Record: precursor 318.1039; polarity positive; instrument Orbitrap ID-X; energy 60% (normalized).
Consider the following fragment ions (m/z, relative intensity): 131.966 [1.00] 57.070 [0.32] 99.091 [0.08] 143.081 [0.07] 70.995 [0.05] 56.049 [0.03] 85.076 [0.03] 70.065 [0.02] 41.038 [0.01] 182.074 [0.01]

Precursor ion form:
[M+H]+
What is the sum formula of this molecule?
C13H20ClN3O2S
Assigned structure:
CC(C)(C)OC(=O)N1CCN(Cc2cnc(Cl)s2)CC1
